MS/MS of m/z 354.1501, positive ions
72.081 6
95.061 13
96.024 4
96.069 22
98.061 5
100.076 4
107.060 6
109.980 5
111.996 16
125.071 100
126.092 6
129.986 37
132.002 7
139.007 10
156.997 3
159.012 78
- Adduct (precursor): [M+H]+
- Exact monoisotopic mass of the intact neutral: 353.1419
- Formula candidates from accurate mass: C16H21ClFN5O (+2.7 ppm), C16H26F3NS2 (-8.6 ppm), C10H20FN7O6 (-8.7 ppm); 62 CHNOPSFCl formulas within 10 ppm
- Formula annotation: C16H21ClFN5O
- What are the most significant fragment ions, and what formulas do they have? 159.012 C6H5ClFN2+; 129.986 C5H2ClFN+; 125.071 C6H9N2O+
- Fingerprint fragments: 100.076 = methylene-morpholinium
- Which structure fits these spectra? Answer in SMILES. CCN1CCOC(CNc2ncc(Cl)cc2F)C1c1ccnn1C
- Which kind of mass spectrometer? Bruker timsTOF Pro 2
- Collision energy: 60 eV
- Collision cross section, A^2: 181.7
